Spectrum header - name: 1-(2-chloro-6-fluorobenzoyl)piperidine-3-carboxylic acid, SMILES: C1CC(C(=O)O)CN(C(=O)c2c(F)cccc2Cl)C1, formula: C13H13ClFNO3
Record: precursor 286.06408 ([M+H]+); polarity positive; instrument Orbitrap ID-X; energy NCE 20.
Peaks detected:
156.98517 (100, C7H3ClFO+), 240.05876 (40, C12H12ClFNO+), 268.05348 (71, C13H12ClFNO2+), 286.06441 (22, C13H14ClFNO3+)
